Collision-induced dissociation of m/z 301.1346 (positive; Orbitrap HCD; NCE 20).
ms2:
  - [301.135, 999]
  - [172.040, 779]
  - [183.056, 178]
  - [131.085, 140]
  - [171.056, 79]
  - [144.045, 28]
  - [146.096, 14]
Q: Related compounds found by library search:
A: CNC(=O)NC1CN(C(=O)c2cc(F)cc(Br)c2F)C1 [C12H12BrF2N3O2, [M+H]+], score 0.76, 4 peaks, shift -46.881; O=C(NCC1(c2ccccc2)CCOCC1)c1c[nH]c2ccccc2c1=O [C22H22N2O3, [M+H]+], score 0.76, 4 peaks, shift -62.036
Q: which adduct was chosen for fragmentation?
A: [M+H]+
Q: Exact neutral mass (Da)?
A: 300.1274
Q: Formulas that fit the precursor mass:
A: C17H17FN2O2 (-0.3 ppm), C11H23Cl2FN4 (-3.5 ppm), C20H16N2O (+3.5 ppm), C13H26Cl2O3 (+4.7 ppm); 19 CHNOPSFCl formulas within 5 ppm
Q: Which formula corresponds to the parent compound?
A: C17H17FN2O2
Q: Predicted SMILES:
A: COc1cnc(C(=O)N2CCC(c3ccccc3)C2)c(F)c1
